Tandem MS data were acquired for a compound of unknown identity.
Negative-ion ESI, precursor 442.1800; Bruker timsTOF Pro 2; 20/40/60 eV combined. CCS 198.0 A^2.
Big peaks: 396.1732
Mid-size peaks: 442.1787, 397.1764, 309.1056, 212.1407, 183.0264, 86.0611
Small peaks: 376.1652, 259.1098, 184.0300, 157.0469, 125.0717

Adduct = [M+HCOO]-
Neutral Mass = 397.1813
Fragments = 396.1732 C19H24F2N3O4-; 309.1056 C15H15F2N2O3-; 212.1407 C10H18N3O2-; 183.0264 C9H5F2O2-; 86.0611 C4H8NO-
Formula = C19H25F2N3O4
Rdbe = 8
Smiles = O=C(Cc1ccc(OC(F)F)cc1)N1CCC(NC(=O)N2CCOCC2)CC1
